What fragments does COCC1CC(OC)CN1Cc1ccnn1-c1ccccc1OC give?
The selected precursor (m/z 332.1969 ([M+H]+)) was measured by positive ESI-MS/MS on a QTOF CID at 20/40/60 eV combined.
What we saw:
- above 30% of base peak: 187.0876 [C11H11N2O+],332.1976 [C18H26N3O3+]
- 5-30%: 117.0585,146.0616,159.0927 [C10H11N2+],160.0787
- below 5%: 91.0548 [C7H7+],115.0550,118.0644,120.0451,130.0661,133.0592,134.0607,142.0637,144.0647,158.0697,172.0639 [C10H8N2O+],300.1709 [C17H22N3O2+]
